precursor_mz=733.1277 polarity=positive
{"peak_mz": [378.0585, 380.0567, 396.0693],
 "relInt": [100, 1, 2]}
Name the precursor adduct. [2M+Na]+
MONOISOTOPIC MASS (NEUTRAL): 355.0690
Elemental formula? C16H15F2NO4S
Instrument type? Bruker timsTOF Pro 2
Energy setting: 40 eV
CCS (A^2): 263.2
